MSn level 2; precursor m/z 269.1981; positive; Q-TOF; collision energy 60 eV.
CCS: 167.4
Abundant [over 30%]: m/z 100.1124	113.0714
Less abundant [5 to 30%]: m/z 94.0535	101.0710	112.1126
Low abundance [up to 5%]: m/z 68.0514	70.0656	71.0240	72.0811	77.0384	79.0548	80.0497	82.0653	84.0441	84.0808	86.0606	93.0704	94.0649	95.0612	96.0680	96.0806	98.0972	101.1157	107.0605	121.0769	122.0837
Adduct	[M+H]+
Neutral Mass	268.1899
Precursor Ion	C13H25N4O2+
Fragments	113.0714 C5H9N2O+; 112.1126 C7H14N+; 101.0710 C4H9N2O+; 100.1124 C6H14N+; 94.0535 C5H6N2+
Formula	C13H24N4O2
Rdbe	4
Groups	amide, secondary amine
Smiles	n1nc(CNC(C)(CC(C)C)C(N)=O)oc1C(C)C
